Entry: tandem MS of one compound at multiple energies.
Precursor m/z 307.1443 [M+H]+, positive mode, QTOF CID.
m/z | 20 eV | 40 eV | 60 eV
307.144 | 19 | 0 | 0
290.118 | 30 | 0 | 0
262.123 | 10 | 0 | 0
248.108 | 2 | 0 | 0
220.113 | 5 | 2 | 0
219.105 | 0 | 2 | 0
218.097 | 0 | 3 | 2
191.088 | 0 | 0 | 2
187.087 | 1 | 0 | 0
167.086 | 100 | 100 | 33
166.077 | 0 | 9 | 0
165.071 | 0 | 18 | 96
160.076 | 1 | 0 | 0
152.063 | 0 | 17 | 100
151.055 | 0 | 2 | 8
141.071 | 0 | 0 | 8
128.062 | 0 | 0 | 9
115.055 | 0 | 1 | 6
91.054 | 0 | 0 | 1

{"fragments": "290.118 C19H16NO2+; 167.086 C13H11+; 165.071 C13H9+", "formula": "C19H18N2O2", "smiles": "Cc1oncc1NC(=O)CC(c1ccccc1)c1ccccc1", "name": "N-(5-methyl-1,2-oxazol-4-yl)-3,3-diphenylpropanamide"}
